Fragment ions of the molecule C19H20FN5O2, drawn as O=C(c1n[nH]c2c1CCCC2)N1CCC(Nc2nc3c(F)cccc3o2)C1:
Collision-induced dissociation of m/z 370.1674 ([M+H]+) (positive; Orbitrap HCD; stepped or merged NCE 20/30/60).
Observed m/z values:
Intense [over 30%]: 167.0815	222.1037
Moderate [5 to 30%]: 370.1668	149.0710	70.0650	204.0656	218.1287	176.0707
